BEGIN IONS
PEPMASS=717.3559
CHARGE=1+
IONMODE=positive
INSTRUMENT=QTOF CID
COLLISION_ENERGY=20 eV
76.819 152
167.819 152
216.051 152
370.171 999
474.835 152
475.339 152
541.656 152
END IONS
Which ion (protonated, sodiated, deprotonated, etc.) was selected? [2M+Na]+. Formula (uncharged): C18H25N3O4.
